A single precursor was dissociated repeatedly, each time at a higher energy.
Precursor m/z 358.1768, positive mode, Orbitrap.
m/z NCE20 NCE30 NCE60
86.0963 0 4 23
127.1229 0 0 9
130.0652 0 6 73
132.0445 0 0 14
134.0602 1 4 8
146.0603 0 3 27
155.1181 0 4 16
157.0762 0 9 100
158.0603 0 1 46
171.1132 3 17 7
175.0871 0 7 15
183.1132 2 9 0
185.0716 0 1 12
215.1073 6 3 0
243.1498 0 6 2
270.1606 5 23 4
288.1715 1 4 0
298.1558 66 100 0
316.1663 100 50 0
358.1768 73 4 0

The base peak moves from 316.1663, C17H22N3O3+, at the lowest energy to 157.0762, C10H9N2+, at the highest.
Give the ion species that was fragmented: [M+H]+
Fragment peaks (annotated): 316.1663 C17H22N3O3+, 298.1558 C17H20N3O2+, 270.1606 C16H20N3O+, 185.0716 C11H9N2O+, 175.0871 C10H11N2O+, 171.1132 C8H15N2O2+, 158.0603 C10H8NO+, 157.0762 C10H9N2+
State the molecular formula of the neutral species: C19H23N3O4
Report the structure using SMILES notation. CC(=O)N1c2ccccc2C2(O)CC3C(=O)NC(CC(C)C)C(=O)N3C12
Name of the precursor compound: Protubonine A
